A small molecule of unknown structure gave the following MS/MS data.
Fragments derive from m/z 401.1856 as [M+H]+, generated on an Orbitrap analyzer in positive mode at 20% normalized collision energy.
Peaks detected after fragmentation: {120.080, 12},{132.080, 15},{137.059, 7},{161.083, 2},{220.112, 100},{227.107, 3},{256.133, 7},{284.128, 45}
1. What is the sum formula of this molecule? C25H24N2O3
2. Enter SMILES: COc1ccc(OCC(=O)NCC(c2ccccc2)c2c[nH]c3ccccc23)cc1
